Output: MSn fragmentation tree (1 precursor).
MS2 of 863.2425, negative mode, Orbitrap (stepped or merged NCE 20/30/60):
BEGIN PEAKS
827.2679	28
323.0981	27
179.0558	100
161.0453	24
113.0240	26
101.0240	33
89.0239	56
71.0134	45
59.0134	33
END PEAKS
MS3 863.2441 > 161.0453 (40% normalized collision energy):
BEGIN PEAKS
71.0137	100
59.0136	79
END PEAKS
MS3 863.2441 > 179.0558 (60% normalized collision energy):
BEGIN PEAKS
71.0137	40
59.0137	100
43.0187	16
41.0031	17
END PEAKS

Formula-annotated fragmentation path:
C30H52ClO26- -(C24H43ClO21)-> C6H9O5-
C30H52ClO26- -(C24H41ClO20)-> C6H11O6-
- PRECURSOR_TYPE: [M+Cl]-
- What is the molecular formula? C30H52O26
- Chemical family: Carbohydrates and carbohydrate conjugates
- Pathway/superclass/class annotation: Carbohydrates > Saccharides
- In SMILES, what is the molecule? OCC1OC(OC2(COC3(COC4(COC5(CO)OC(CO)C(O)C5O)OC(CO)C(O)C4O)OC(CO)C(O)C3O)OC(CO)C(O)C2O)C(O)C(O)C1O
- Annotated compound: 1F-Fructofuranosylnystose
